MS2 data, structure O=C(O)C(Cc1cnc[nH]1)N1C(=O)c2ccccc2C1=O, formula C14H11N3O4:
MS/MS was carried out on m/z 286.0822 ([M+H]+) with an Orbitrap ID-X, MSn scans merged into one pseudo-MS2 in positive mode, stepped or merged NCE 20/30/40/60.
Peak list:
INTENSE (>30%): 222.066 [C13H8N3O+] 240.077 [C13H10N3O2+]
MODERATE (5-30%): 66.034 [C4H4N+] 93.045 [C5H5N2+] 140.049 167.060 194.071 [C12H8N3+] 213.066 286.082 [C14H12N3O4+]
FAINT (<5%): 105.033 [C7H5O+] 130.029 [C8H4NO+] 159.044 [C10H7O2+] 185.071 186.055 [C11H8NO2+] 223.050 [C13H7N2O2+]
